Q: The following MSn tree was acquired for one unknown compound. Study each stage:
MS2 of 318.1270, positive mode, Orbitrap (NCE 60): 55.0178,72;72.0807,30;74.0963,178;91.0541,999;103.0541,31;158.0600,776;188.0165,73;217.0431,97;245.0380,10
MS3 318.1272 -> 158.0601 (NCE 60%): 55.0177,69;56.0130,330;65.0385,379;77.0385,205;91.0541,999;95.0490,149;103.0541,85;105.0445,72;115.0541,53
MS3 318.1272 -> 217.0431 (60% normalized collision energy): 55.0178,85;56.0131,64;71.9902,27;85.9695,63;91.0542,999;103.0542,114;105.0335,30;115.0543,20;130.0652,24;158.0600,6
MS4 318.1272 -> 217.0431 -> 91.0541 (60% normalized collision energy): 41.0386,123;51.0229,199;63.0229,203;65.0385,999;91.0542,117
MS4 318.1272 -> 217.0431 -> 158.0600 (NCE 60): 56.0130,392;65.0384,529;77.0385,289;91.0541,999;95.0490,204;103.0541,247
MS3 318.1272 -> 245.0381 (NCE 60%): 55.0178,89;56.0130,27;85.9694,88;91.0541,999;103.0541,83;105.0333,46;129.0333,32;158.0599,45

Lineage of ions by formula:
C16H20N3O2S+ -(C5H11NO)-> C11H9N2OS+ -(CHNS)-> C10H8NO+
C16H20N3O2S+ -(C4H11N)-> C12H9N2O2S+
{"adduct": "[M+H]+", "formula": "C16H19N3O2S", "smiles": "CCN(CC)C(=O)CSc1nc(=O)cc(-c2ccccc2)[nH]1"}
